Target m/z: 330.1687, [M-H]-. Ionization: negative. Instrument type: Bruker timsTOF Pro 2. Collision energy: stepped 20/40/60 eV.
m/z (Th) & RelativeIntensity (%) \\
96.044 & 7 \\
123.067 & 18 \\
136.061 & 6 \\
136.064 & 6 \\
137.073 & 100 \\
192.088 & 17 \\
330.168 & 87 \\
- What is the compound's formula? C15H21N7O2
- Which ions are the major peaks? 192.088 C8H10N5O-, 137.073 C7H9N2O-, 136.064 C5H6N5-, 123.067 C5H7N4-, 96.044 C5H6NO-
- What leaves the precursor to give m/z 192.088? C7H10N2O
- rdbe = 9
- SMILES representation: O=C(c1nc2n(n1)CCCN2)N1CCOCC1c1c(C)n[nH]c1C
